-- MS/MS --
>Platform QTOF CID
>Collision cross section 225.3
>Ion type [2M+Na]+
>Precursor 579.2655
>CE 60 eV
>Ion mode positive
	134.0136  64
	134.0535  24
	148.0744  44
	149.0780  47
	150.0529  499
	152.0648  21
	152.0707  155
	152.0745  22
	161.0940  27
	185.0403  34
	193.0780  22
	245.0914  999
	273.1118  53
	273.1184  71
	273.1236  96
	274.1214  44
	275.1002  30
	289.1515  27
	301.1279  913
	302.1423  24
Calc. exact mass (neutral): 278.1379
Which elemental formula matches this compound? C13H18N4O3
Main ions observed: 301.1279 C13H18N4NaO3+; 152.0707 C8H10NO2+; 150.0529 C6H9NNaO2+; 148.0744 C7H11NNaO+
Please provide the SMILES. O=C(O)C1CCCN(C(=O)Cn2cc(C3CC3)nn2)C1
